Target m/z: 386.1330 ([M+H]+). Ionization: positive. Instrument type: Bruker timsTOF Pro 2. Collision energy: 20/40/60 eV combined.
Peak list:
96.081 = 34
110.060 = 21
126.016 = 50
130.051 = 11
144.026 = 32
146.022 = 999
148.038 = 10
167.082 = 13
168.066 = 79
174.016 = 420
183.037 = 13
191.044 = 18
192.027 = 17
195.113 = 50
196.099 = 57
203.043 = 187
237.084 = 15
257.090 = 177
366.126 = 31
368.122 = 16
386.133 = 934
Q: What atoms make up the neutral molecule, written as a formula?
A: C17H18F3N3O4
Q: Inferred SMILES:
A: O=C(O)C1CC(=O)N(C2CCN(C(=O)c3ncccc3C(F)(F)F)CC2)C1
